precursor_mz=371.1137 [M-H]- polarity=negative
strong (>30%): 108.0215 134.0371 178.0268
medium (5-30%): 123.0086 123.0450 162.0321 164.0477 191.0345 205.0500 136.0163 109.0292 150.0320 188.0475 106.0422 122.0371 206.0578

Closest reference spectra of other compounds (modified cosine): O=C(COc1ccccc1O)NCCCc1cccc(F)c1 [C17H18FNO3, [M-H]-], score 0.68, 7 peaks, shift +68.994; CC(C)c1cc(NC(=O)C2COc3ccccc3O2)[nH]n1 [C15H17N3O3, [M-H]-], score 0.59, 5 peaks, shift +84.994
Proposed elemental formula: C20H20O7
Deduced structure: COc1cc(C(=O)C2(C)OC2(C)C(=O)c2ccc(O)c(OC)c2)ccc1O
MS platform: Orbitrap ID-X
Which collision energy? 60% (normalized)
